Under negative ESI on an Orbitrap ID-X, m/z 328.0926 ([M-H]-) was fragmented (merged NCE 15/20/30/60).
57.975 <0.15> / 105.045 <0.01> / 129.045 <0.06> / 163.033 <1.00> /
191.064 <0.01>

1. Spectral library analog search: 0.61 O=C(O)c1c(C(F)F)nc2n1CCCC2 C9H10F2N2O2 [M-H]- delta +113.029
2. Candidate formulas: C11H15F4N3O4 (0.0 ppm), C17H16FN3OS (+0.2 ppm), C9H20FN5O3S2 (+2.2 ppm), C10H20ClN3O7 (+2.7 ppm); 30 CHNOPSFCl formulas within 5 ppm
3. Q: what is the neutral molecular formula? C17H16FN3OS
4. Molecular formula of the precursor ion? C17H15FN3OS-
5. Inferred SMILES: Cc1cc(C)c(C#N)c(SCCC(=O)Nc2ccc(F)cc2)n1
6. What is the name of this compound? 3-[(3-cyano-4,6-dimethyl-2-pyridinyl)sulfanyl]-N-(4-fluorophenyl)propanamide
